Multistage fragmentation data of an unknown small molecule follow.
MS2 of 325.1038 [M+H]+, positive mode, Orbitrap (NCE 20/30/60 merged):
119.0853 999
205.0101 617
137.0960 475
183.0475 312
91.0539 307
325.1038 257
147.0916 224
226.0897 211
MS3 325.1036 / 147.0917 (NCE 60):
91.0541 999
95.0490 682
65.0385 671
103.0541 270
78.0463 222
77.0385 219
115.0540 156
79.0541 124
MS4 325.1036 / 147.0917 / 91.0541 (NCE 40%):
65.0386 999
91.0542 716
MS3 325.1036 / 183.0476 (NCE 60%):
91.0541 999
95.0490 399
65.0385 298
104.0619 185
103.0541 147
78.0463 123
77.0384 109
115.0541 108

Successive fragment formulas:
C15H21N2O2S2+, minus C6H10N2S gives C9H11O2S+
Top-ranked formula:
C15H20N2O2S2
Which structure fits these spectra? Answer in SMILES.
Cc1cc(C)c(S(=O)(=O)N(C)CCc2nccs2)c(C)c1
